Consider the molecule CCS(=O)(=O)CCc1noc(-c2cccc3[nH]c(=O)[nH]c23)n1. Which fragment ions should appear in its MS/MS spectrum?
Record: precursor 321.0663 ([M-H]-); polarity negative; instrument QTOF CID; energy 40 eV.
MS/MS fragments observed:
strong (>30%): 129.0331 132.0335 157.0282 158.0348 174.0316 200.0356 227.0576
medium (5-30%): 93.0016 103.0312 131.0241 146.0345 159.0197 184.0520
weak (<5%): 63.9628 156.0435 172.0380
CCS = 167.6
